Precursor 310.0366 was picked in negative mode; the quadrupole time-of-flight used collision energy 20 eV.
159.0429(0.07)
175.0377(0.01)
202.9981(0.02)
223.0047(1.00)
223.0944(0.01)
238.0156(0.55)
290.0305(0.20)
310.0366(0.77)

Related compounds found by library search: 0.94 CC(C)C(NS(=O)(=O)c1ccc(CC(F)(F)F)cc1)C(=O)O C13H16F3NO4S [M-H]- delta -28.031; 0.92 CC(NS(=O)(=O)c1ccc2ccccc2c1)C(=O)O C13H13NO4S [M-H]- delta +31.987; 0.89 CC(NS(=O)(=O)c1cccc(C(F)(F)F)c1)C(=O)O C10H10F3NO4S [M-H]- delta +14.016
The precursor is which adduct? [M-H]-
Possible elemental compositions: C11H12F3NO4S (-0.1 ppm), C13H10FNO7 (-0.8 ppm), C14H14FNO2S2 (-3.6 ppm), C10H11F2NO8 (-4.5 ppm); 68 CHNOPSFCl formulas within 10 ppm
Which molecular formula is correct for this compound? C11H12F3NO4S
Exercise: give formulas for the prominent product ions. 290.0305 C11H10F2NO4S-, 238.0156 C8H7F3NO2S-, 223.0047 C8H6F3O2S-
Which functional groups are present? carboxylic acid, sulfonamide, benzene ring, trifluoromethyl
Compound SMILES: CC(NS(=O)(=O)c1ccc(CC(F)(F)F)cc1)C(=O)O
